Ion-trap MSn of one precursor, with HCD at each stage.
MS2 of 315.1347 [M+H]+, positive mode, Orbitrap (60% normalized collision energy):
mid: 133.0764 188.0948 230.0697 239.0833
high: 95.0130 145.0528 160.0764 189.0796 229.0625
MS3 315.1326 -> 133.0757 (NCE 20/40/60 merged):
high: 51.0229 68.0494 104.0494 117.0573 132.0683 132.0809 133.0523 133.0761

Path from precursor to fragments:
C17H19N2O4+ -(C9H10O4)-> C8H9N2+
Q: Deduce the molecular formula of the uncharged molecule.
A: C17H18N2O4
Q: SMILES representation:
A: c1ccoc1C(=O)Nc1ccc(OC)c(N2CCCCC2=O)c1
